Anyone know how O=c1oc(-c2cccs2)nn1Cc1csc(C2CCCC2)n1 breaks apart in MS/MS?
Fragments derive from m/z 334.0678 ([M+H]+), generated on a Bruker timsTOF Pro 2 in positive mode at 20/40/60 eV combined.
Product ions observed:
69.070 (6, C5H9+), 70.995 (9), 86.006 (16, C3H4NS+), 96.081 (11), 113.017 (8), 125.023 (5), 126.025 (6), 139.033 (5, C6H7N2S+), 151.033 (11), 152.044 (8), 153.053 (6), 166.069 (34, C9H12NS+), 181.080 (100), 183.077 (6), 195.005 (10), 257.098 (4), 261.052 (8), 290.079 (70, C14H16N3S2+), 292.075 (8), 334.068 (87, C15H16N3O2S2+)
Collision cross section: 177.5
